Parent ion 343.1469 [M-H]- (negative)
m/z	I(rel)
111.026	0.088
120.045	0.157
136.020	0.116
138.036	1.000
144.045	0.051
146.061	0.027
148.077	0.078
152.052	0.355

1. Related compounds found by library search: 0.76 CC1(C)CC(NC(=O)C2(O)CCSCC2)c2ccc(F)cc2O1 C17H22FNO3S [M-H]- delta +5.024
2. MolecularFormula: C19H21FN2O3
3. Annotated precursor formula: C19H20FN2O3-
4. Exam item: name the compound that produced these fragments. N-[1-(3-fluoro-4-methoxyphenyl)ethyl]-2-oxo-1,2,5,6,7,8-hexahydroquinoline-3-carboxamide
5. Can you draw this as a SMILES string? COc1ccc(C(C)NC(=O)c2cc3c([nH]c2=O)CCCC3)cc1F
6. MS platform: Bruker timsTOF Pro 2
7. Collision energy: 60 eV
8. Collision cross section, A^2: 192.0
